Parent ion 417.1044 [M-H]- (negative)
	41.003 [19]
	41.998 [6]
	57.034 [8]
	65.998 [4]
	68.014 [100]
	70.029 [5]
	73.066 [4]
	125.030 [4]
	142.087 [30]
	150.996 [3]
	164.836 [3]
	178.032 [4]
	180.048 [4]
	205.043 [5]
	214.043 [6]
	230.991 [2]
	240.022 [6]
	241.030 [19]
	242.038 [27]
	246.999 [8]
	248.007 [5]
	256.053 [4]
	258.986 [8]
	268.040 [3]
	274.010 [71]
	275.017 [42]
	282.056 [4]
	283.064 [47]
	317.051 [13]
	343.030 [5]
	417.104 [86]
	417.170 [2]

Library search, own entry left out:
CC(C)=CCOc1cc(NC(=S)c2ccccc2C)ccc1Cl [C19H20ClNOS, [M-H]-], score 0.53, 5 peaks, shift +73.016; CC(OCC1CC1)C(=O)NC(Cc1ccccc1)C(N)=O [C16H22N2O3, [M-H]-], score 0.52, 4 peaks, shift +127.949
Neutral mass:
418.1118
Proposed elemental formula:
C21H23ClN2O3S
Which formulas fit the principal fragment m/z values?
317.051 C16H14ClN2OS-; 274.010 C14H9ClNOS-; 142.087 C7H12NO2-; 68.014 C3H2NO-; 41.003 C2HO-
Which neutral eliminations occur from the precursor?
C5H8O2 (a Boc group, as isobutene + CO2) to 317.051
Characteristic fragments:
41.998 = cyanate
Compound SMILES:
Cc1sc2c(c1C)C(c1ccc(Cl)cc1)=NC(CC(=O)OC(C)(C)C)C(=O)N2
MS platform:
Orbitrap ID-X, MSn scans merged into one pseudo-MS2
Energy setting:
stepped or merged NCE 20/40/45/60
